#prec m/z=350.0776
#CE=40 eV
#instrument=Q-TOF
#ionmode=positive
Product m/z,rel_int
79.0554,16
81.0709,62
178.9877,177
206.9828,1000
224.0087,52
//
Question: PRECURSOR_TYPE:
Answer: [M+H]+
Question: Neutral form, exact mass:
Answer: 349.0693
Question: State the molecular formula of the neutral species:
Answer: C15H15ClF3NO3
Question: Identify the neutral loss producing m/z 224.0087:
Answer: C7H10O2
Question: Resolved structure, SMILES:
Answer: O=C(NC1CCC(C(=O)O)CC1)c1cc(Cl)cc(C(F)(F)F)c1
